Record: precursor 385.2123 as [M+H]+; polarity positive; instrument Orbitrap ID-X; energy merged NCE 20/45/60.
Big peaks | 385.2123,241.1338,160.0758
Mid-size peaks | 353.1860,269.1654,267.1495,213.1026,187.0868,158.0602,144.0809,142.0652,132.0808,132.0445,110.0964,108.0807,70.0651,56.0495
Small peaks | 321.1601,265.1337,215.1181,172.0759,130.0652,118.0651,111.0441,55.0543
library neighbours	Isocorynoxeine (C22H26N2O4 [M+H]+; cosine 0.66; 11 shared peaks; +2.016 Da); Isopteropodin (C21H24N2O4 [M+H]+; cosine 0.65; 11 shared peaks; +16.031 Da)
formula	C22H28N2O4
precursor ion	C22H29N2O4+
class	Organoheterocyclic compounds > Indolizidines
groups	ester, lactam, methoxy, tertiary amine, benzene ring, piperidine, pyrrolidine
smiles	CCC1CN2CCC3(C(=O)Nc4ccccc43)C2CC1C(=COC)C(=O)OC
main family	Rubiaceae
